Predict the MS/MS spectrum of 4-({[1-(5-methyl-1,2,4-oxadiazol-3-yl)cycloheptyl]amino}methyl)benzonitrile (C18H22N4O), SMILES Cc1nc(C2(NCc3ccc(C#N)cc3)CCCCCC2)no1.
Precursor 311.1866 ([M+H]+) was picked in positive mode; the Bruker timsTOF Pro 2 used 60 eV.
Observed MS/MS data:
77.0396:9 89.0396:27 91.0550:9 93.0709:13 95.0865:15 116.0505:100 120.0816:8 137.1082:9
Collision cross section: 181.6
